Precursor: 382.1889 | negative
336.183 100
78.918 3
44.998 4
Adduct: [M+HCOO]-
Candidate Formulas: C11H25ClFN9 (+0.4 ppm), C19H23N5O (+1.3 ppm), C11H27N7O3S (+3.2 ppm), C17H28N3O2P (-3.6 ppm); 11 CHNOPSFCl formulas within 5 ppm
Formula: C19H23N5O
Smiles: CCn1cnnc1C1CCCCN1C(=O)Cc1c[nH]c2ccccc12
Name: 1-[2-(4-ETHYL-4H-1,2,4-TRIAZOL-3-YL)PIPERIDIN-1-YL]-2-(1H-INDOL-3-YL)ETHAN-1-ONE
Instrument: Orbitrap ID-X
Collision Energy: 20% (normalized)
